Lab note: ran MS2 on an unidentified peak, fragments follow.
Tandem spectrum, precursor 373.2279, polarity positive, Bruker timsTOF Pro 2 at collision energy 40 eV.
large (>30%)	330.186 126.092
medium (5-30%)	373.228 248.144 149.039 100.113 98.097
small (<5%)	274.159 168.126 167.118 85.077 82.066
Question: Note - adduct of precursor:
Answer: [M+H]+
Question: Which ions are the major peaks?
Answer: 330.186 C15H28N3O3S+; 248.144 C10H22N3O2S+; 126.092 C7H12NO+; 100.113 C6H14N+; 98.097 C6H12N+
Question: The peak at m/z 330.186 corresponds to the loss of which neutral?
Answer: C2H5N
Question: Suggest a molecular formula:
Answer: C17H32N4O3S
Question: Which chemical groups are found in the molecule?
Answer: amide; secondary amine; sulfonamide; piperidine; piperazine
Question: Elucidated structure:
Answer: CC1NCCCC1C(=O)N1CCN(S(=O)(=O)N2CCCCCC2)CC1
